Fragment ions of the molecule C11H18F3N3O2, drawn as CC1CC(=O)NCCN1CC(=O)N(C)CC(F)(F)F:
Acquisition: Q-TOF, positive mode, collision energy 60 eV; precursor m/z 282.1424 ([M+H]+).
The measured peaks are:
m/z  相対強度 %  帰属
69.034  11  C4H5O+
70.066  14  C4H8N+
71.061  4  C3H7N2+
72.045  3  C3H6NO+
76.056  19  C3H7FN+
82.066  5  C5H8N+
83.061  3  C4H7N2+
84.069  6  C4H8N2+
86.061  28  C4H8NO+
99.056  6  C4H7N2O+
99.092  24  C5H11N2+
112.076  9  C6H10NO+
114.053  5  C3H7F3N+
126.053  100  C4H7F3N+
140.068  3
CCS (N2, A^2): 161.8
